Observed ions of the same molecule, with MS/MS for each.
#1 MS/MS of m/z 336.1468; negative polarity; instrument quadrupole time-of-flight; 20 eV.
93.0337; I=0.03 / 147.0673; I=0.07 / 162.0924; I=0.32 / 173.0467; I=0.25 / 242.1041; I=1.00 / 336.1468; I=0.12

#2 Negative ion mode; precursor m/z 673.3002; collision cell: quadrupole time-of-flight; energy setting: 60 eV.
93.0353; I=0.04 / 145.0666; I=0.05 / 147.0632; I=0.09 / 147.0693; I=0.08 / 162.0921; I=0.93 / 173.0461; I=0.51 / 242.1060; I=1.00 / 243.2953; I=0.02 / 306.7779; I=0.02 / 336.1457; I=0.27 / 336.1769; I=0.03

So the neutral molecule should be 337.1541 from 336.1468 as [M-H]-, 337.1537 from 673.3002 as [2M-H]-.
formula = C18H19N5O2
fragments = from the [M-H]- precursor, 242.1041 C12H12N5O-, 173.0467 C8H5N4O-, 162.0924 C10H12NO-, 147.0673 C7H7N4-
smiles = Cc1nc2ccc(NC(=O)N3CCCC3c3ccc(O)cc3)cn2n1
